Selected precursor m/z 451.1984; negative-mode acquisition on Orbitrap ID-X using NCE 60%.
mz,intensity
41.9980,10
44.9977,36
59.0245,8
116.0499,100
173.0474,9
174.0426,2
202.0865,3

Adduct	[M+HCOO]-
Formula	C23H26N4O3
Fragments	202.0865 C12H12NO2-, 116.0499 C8H6N-, 59.0245 CH3N2O-, 41.9980 CNO-
Smiles	CCOc1ccc(N2CC(NC(=O)NCCn3ccc4ccccc43)CC2=O)cc1
